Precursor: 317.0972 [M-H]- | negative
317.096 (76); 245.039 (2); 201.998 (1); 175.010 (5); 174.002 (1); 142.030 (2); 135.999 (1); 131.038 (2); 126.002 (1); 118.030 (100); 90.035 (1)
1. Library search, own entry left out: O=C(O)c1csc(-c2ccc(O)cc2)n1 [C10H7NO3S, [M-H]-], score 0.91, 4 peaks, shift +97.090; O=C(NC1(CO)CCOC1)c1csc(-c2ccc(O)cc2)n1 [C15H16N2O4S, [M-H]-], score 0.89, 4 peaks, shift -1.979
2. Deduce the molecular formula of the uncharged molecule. C16H18N2O3S
3. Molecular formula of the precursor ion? C16H17N2O3S-
4. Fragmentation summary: 175.010 C9H5NOS-
5. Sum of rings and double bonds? 9
6. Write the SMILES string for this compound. CC1CCOCCN1C(=O)c1csc(-c2ccc(O)cc2)n1
7. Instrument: Bruker timsTOF Pro 2
8. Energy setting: 40 eV
9. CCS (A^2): 179.1
